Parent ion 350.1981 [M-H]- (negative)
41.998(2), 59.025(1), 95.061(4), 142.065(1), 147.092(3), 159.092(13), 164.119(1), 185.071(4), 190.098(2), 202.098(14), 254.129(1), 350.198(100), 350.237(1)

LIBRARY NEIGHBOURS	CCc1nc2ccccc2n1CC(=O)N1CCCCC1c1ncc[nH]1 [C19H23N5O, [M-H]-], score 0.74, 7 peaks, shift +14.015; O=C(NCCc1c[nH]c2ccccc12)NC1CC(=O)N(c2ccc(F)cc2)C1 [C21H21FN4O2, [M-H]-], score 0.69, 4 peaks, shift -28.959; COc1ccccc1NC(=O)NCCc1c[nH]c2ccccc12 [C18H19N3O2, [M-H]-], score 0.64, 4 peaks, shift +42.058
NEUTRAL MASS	351.2059
FORMULA	C20H25N5O
SMILES	Cc1n[nH]c(C)c1C1CCCN1C(=O)NCCc1c[nH]c2ccccc12
INSTRUMENT	Orbitrap ID-X
COLLISION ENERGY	NCE 20%
